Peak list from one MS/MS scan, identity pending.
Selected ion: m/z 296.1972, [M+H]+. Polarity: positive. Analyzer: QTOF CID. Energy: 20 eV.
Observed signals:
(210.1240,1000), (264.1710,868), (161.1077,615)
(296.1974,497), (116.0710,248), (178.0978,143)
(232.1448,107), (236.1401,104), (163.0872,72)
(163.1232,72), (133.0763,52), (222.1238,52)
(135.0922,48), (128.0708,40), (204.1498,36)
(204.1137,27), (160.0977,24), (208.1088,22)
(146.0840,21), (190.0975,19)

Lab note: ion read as [M+H]+, so M = 296.1972 - 1.0073 = 295.1899 Da.
Considering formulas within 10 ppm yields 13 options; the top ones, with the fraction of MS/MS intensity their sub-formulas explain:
C15H25N3O3 +1.1 ppm, 96%
C9H26N7O2P +4.6 ppm, 90%
C8H22FN9O2 +6.3 ppm, 96%
Equal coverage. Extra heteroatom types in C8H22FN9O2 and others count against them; C15H25N3O3 stands (+1.1 ppm, RDBE 5).
Breaking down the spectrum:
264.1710 C14H22N3O2+, loss of methanol (CH4O)
236.1401 C12H18N3O2+, loss of C3H8O
232.1448 C13H18N3O+, loss of C2H8O2
222.1238 C11H16N3O2+, loss of C4H10O
210.1240 C10H16N3O2+, loss of C5H10O
178.0978 C9H12N3O+, loss of C6H14O2
163.0872 C9H11N2O+, loss of C6H15NO2
133.0763 C8H9N2+, loss of C7H17NO3
116.0710 C5H10NO2+, loss of C10H16N2O
Assign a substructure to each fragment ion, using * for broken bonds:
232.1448 *C(*)CN(CC)C(=O)c1c(C2CCC2)cnn1C
178.0978 *N(*)C(=O)c1c(C2CCC2)cnn1C
163.0872 *C(=O)c1c(C2CCC2)cnn1C
133.0763 *c1c(C2CCC2)cnn1C
The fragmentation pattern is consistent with C(C(OC)OC)N(CC)C(=O)c1c(C2CCC2)cnn1C, formula C15H25N3O3.
